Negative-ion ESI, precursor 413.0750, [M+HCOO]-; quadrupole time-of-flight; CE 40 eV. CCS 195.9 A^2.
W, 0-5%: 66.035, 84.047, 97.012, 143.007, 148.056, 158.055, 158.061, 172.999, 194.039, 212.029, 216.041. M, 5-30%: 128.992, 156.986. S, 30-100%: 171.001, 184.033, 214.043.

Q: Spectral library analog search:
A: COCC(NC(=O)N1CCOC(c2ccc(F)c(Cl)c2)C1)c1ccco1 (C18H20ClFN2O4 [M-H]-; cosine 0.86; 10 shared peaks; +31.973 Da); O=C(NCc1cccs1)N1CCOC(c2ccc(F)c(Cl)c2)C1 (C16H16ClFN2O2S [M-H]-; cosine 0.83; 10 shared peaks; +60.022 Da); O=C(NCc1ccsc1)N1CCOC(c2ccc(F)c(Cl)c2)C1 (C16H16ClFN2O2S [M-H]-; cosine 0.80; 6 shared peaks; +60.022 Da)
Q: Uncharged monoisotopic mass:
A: 368.0762
Q: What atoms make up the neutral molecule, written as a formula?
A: C17H18ClFN2O2S
Q: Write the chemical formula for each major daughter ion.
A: 184.033 C9H8ClFN-, 171.001 C8H5ClFO-, 158.061 C10H8NO-, 156.986 C7H3ClFO-, 148.056 C9H7FN-, 143.007 C7H5ClF-, 128.992 C6H3ClF-
Q: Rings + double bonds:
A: 9
Q: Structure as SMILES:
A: O=C(NCCc1cccs1)N1CCOC(c2ccc(F)c(Cl)c2)C1
